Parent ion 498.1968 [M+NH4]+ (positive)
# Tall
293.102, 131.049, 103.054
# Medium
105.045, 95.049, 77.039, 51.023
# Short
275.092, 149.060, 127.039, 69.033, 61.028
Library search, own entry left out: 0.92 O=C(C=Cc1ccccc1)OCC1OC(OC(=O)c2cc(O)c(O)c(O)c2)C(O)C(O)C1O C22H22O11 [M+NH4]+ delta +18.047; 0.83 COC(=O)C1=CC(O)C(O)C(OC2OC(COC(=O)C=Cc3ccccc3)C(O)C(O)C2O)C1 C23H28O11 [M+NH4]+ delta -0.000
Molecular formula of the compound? C23H28O11
Determine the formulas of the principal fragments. 293.102 C15H17O6+; 131.049 C9H7O+; 103.054 C8H7+
How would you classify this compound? Fatty Acyls / Fatty acyl glycosides
Detected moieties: ester, alcohol, methoxy, glycoside, benzene ring
Structure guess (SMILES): COC(=O)C1=CC(O)C(O)C(OC2OC(CO)C(O)C(O)C2OC(=O)C=Cc2ccccc2)C1
MS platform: Orbitrap ID-X, MSn scans merged into one pseudo-MS2
Collision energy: merged NCE 15/20/40/60
